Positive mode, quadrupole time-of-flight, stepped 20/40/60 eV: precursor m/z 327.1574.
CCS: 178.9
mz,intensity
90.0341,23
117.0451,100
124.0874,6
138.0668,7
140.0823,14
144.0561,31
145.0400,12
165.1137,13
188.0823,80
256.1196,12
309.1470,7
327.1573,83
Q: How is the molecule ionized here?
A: [M+H]+
Q: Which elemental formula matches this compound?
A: C16H18N6O2
Q: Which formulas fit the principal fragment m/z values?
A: 188.0823 C10H10N3O+; 144.0561 C8H6N3+; 117.0451 C7H5N2+
Q: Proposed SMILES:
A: N#Cc1ccc(C(=O)N2CCOC(c3nc(CC)n[nH]3)C2)nc1C
